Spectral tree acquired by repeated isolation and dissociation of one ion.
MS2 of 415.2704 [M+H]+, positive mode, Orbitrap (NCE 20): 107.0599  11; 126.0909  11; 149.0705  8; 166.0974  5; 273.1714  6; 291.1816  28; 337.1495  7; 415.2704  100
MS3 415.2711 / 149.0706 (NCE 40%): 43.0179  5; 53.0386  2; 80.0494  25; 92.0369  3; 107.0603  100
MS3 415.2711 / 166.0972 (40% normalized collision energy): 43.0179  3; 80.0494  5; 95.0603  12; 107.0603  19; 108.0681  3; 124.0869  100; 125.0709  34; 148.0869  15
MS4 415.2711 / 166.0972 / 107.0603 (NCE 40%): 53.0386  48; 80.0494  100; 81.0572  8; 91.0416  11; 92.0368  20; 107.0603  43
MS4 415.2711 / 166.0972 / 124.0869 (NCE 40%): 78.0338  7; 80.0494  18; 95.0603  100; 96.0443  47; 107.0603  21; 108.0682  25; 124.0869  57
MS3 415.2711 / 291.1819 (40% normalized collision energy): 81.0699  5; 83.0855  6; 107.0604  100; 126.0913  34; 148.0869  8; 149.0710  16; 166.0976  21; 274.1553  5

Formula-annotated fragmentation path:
C23H35N4O3+, minus C15H26N2O2 gives C8H9N2O+
C23H35N4O3+, minus C15H23NO2 gives C8H12N3O+, minus C2H5NO gives C6H7N2+
C23H35N4O3+, minus C15H23NO2 gives C8H12N3O+, minus C2H2O gives C6H10N3+
C23H35N4O3+, minus C8H12O gives C15H23N4O2+
formula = C23H34N4O3
smiles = CC(=O)Nc1ccc(CNC(=O)C2CCC(NC(=O)CC3CCCCC3)CC2)cn1
